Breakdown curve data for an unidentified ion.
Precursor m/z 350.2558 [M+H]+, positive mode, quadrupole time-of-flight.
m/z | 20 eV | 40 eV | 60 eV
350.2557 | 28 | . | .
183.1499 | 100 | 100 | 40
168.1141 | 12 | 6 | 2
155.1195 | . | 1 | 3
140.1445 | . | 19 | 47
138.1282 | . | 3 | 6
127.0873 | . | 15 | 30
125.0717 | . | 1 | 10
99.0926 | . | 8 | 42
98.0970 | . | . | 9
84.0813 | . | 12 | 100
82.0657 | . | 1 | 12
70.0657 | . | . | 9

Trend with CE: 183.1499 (C10H19N2O+) dominant early, 84.0813 (C5H10N+) dominant late.
{"fragments": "183.1499 C10H19N2O+; 168.1141 C8H14N3O+; 140.1445 C9H18N+; 127.0873 C6H11N2O+; 125.0717 C6H9N2O+; 99.0926 C5H11N2+; 84.0813 C5H10N+; 82.0657 C5H8N+", "formula": "C18H31N5O2", "smiles": "C1CN(CC(C)C)CCC1NC(=O)N1CCN(Cc2ccon2)CC1"}
